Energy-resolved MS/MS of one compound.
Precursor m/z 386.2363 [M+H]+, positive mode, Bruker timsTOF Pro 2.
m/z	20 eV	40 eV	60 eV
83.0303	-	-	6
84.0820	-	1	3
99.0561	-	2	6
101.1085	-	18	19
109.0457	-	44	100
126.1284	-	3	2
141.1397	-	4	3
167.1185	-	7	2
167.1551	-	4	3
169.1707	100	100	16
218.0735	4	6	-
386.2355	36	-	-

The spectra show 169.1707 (C10H21N2+) as the strongest signal at low energy, with 109.0457 (C7H6F+) taking its place at high energy.
Elemental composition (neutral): C21H28FN5O
Elucidated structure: N1(C(=O)Nc2ccnn2Cc2ccc(F)cc2)CCCN(C2CCCC2)CC1
